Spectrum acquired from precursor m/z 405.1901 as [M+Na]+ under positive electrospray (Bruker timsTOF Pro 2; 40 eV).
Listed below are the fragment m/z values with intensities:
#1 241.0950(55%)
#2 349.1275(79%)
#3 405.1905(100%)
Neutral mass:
382.2005
Determine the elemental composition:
C21H26N4O3
Which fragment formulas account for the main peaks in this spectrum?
349.1275 C17H18N4NaO3+; 241.0950 C12H14N2NaO2+
Report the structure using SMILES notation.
Cc1cc(C(=O)N2CCc3c(cccc3N3CCOC3=O)C2)nn1C(C)(C)C
